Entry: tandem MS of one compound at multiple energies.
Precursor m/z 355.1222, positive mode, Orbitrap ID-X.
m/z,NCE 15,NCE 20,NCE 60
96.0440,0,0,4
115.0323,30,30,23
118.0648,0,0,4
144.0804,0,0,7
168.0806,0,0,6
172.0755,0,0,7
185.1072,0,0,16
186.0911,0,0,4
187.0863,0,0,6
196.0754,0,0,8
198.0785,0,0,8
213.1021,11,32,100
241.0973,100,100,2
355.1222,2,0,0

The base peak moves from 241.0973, C14H13N2O2+, at the lowest energy to 213.1021, C13H13N2O+, at the highest.
{"adduct": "[M+H]+", "formula": "C18H18N4O2S", "smiles": "Cc1ccc(-c2ccc(=O)n(C(C)C(=O)Nc3ncc(C)s3)n2)cc1"}
